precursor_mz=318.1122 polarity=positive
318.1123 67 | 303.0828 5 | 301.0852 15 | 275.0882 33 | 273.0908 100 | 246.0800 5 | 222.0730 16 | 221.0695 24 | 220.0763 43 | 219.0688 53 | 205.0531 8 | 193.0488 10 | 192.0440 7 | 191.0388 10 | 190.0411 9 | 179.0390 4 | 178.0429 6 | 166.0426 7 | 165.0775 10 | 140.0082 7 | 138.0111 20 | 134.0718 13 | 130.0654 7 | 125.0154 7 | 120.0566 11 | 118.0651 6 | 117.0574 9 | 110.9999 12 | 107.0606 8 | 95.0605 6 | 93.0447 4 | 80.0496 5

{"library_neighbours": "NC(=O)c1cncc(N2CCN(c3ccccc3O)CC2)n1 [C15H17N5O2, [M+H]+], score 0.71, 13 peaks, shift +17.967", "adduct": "[M+H]+", "neutral_mass": "317.1043", "formula": "C15H16ClN5O", "diagnostic_ions": "125.0154 = chlorobenzyl", "smiles": "NC(=O)c1cncc(N2CCN(c3ccc(Cl)cc3)CC2)n1", "name": "6-[4-(4-chlorophenyl)piperazin-1-yl]pyrazine-2-carboxamide", "instrument": "Bruker timsTOF Pro 2", "collision_energy": "stepped 20/40/60 eV", "ccs": "176.4"}
